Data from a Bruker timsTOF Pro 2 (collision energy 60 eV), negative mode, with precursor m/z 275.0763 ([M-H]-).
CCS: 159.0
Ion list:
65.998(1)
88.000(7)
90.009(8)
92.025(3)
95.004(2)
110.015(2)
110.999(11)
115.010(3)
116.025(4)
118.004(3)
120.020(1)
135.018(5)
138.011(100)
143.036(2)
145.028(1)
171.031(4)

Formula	C10H11F3N4O2
Smiles	C(=O)(NC1CC(=O)N(C)C1)c1nc[nH]c1C(F)(F)F
Name	N-(1-methyl-5-oxopyrrolidin-3-yl)-5-(trifluoromethyl)-1H-imidazole-4-carboxamide
